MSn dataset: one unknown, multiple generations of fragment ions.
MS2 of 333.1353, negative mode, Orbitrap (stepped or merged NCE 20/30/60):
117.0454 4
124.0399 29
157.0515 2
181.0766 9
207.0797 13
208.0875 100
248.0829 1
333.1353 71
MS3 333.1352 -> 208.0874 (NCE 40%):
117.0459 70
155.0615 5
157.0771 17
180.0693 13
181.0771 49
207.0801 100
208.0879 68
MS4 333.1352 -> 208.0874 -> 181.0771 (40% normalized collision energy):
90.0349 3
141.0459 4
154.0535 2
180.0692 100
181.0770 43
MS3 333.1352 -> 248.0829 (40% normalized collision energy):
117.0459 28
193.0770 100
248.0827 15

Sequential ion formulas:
C19H17N4O2- -(C6H7NO2)-> C13H10N3- -(CHN)-> C12H9N2-
C19H17N4O2- -(C4H7NO)-> C15H10N3O-
{"adduct": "[M-H]-", "formula": "C19H18N4O2", "smiles": "O=C(CNC(=O)C1CC1)Nc1ccc(-n2cnc3ccccc32)cc1"}
